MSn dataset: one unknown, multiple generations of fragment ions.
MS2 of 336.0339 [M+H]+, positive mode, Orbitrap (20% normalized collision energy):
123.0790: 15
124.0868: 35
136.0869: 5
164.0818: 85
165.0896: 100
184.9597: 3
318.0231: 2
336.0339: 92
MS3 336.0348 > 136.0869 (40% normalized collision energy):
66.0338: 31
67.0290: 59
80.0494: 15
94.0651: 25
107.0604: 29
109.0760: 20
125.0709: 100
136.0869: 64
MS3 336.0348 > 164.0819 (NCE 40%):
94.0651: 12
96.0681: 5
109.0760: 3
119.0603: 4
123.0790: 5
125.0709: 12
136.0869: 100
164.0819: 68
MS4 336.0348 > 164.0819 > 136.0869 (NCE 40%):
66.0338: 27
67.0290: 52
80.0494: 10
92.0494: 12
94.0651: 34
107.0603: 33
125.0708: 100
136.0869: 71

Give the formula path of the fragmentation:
C14H15BrN3O2+ -(C7H5BrO2)-> C7H10N3+
C14H15BrN3O2+ -(C6H5BrO)-> C8H10N3O+ -(CO)-> C7H10N3+
1. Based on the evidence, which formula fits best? C14H14BrN3O2
2. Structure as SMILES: Cc1cc(C)nc(NC(=O)COc2ccc(Br)cc2)n1
